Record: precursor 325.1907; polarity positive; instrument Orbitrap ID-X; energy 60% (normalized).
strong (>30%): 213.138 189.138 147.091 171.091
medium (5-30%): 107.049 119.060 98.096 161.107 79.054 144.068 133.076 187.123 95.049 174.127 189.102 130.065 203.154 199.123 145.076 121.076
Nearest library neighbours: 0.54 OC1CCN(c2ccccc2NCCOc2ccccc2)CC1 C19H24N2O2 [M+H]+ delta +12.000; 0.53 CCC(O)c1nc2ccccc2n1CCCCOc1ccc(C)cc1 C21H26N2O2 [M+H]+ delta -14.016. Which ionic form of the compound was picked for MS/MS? [M+H]+. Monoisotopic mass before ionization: 324.1838. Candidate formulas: C20H24N2O2 (-1.1 ppm), C12H26ClFN6O (-2.0 ppm), C15H24F4N2O (+2.9 ppm); 13 CHNOPSFCl formulas within 5 ppm. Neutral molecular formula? C20H24N2O2. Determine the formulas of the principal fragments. 213.138 C14H17N2+; 189.138 C12H17N2+; 147.091 C9H11N2+. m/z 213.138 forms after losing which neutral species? C6H8O2. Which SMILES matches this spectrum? c1cccc(OCC(=O)Nc2ccccc2N2CCC(C)CC2)c1.
